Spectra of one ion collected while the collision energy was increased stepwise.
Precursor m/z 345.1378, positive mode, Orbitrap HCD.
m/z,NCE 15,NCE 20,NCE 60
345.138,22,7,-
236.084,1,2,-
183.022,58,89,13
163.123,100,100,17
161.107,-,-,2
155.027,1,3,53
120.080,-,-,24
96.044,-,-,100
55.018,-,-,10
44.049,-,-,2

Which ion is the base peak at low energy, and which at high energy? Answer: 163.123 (C10H15N2+) and 96.044 (C5H6NO+), respectively.
{"adduct": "[M+H]+", "fragments": "183.022 C7H7N2O2S+; 163.123 C10H15N2+; 155.027 C6H7N2OS+; 120.080 C8H10N+; 96.044 C5H6NO+", "formula": "C17H20N4O2S", "smiles": "Cc1cc(=O)nc(SCC(=O)N2CCN(c3ccccc3)CC2)[nH]1"}
